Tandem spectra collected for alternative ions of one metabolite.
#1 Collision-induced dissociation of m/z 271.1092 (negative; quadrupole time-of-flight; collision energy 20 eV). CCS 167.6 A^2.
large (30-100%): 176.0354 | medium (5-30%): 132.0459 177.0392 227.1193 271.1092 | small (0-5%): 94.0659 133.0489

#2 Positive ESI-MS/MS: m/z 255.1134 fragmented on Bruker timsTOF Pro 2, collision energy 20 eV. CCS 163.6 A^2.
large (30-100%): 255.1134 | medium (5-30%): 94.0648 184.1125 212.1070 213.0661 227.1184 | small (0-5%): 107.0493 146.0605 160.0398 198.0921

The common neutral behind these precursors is 272.1165 from 271.1092 as [M-H]-; 272.1167 from 255.1134 as [M+H-H2O]+.
- Which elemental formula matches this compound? C15H16N2O3
- Major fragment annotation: from the [M+H-H2O]+ precursor, 227.1184 C14H15N2O+, 213.0661 C12H9N2O2+, 212.1070 C14H14NO+, 184.1125 C13H14N+, 94.0648 C6H8N+
- So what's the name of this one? 5-(1-cyanocyclopentaneamido)-2-methylbenzoic acid
- Give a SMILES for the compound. Cc1ccc(NC(=O)C2(C#N)CCCC2)cc1C(=O)O
